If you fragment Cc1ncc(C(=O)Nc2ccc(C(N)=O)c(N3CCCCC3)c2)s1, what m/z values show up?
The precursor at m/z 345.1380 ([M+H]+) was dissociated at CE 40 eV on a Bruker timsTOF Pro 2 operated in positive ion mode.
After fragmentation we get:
98.006 30; 126.001 69; 133.064 17; 160.112 13; 161.035 14; 173.035 12; 173.108 27; 201.103 27; 229.098 62; 259.042 13; 260.048 15; 272.049 91; 285.056 11; 286.063 11; 300.117 12; 328.112 100
CCS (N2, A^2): 191.9
